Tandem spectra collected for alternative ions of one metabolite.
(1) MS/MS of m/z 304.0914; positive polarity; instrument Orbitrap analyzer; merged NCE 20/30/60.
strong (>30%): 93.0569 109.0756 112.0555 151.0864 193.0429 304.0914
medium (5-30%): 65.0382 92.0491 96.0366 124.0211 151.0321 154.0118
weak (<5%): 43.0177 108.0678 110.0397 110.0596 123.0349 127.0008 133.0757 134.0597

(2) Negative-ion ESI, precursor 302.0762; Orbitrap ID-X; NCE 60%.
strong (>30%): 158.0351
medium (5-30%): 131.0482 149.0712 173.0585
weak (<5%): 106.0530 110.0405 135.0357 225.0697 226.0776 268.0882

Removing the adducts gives 303.0841 from 304.0914 as [M+H]+; 303.0835 from 302.0762 as [M-H]-.
Formula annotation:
C15H14FN3OS
Assigned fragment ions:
from the [M-H]- precursor, 149.0712 C8H9N2O-; 106.0530 C6H6N2-
Which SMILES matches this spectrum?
CC(=O)Nc1ccc(NC(=S)Nc2ccc(F)cc2)cc1
Compound:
N-[4-({[(4-fluorophenyl)amino]carbonothioyl}amino)phenyl]acetamide
